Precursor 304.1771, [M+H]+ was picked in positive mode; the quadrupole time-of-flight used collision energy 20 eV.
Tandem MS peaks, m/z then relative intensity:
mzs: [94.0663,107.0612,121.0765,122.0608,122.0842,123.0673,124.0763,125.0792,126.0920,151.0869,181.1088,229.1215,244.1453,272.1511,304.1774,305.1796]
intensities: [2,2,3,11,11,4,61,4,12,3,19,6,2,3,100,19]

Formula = C15H21N5O2
Groups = methoxy; tertiary amine; pyridine; pyrrolidine
Smiles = COc1cncc(CN2CC(OC)C(c3cn(C)nn3)C2)c1
Name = 3-methoxy-5-{[(3S,4S)-3-methoxy-4-(1-methyl-1H-1,2,3-triazol-4-yl)pyrrolidin-1-yl]methyl}pyridine
